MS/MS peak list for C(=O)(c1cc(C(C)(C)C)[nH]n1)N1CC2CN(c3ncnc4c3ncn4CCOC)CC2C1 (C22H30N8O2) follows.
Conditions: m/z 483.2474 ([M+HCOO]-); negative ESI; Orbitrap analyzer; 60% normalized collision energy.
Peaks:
n | mz | Int. | ion
:--- | :--- | :--- | :---
1 | 44.9976 | 759 | 
2 | 123.0920 | 514 | 
3 | 160.0620 | 627 | 
4 | 192.0881 | 551 | 
5 | 232.1194 | 256 | C11H14N5O-
6 | 379.1990 | 312 | C19H23N8O-
7 | 405.2150 | 999 | C21H25N8O-
8 | 437.2416 | 680 | C22H29N8O2-
